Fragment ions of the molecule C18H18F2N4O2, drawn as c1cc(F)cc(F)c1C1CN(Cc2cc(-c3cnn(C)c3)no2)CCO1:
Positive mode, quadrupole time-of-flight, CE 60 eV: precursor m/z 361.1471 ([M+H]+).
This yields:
{127.0362[100]; 166.0472[55]; 153.0423[40]; 141.0519[25]; 121.0455[24]; 108.0563[24]; 101.0392[23]; 134.0719[18]}
